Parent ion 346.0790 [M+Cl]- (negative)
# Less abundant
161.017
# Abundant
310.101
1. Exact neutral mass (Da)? 311.1092
2. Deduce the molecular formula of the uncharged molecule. C17H17N3OS
3. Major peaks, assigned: 310.101 C17H16N3OS-
4. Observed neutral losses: ClH (hydrogen chloride) to 310.101
5. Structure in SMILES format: Cc1ccc(NC(=O)CSCc2nc3ccccc3[nH]2)cc1
6. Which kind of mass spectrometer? Orbitrap ID-X
7. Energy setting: NCE 15
